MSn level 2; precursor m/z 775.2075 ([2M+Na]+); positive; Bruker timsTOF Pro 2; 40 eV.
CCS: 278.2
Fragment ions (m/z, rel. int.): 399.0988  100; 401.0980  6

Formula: C18H20N2O5S
